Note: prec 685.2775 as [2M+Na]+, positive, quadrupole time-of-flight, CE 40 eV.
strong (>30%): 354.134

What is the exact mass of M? 331.1445. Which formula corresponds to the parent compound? C16H18FN5O2.
